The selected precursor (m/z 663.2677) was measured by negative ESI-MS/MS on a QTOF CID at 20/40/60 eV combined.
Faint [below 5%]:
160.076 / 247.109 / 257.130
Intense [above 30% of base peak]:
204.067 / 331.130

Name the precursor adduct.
[2M-H]-
Which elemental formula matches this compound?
C17H20N2O5
Best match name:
2-{4-[3-(2-oxopyrrolidin-1-yl)benzoyl]morpholin-2-yl}acetic acid
Proposed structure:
O=C(O)CC1CN(C(=O)c2cccc(N3CCCC3=O)c2)CCO1
